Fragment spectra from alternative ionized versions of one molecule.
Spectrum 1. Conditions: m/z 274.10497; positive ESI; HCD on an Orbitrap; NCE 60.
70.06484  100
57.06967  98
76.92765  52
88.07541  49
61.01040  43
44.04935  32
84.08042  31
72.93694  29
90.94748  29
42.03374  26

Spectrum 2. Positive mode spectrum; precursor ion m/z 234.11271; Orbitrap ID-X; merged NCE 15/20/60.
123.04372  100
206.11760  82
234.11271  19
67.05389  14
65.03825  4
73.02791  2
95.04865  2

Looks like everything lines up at 251.1157 from 274.10497 as [M+Na]+, 251.1160 from 234.11271 as [M+H-H2O]+ neutral.
{"formula": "C13H17NO4", "fragments": "from the [M+Na]+ precursor, 88.07541 C4H10NO+, 84.08042 C5H10N+, 70.06484 C4H8N+, 57.06967 C4H9+, 44.04935 C2H6N+", "smiles": "Cc1cc(C)c(C(=O)N2CCCCC2C(=O)O)o1"}
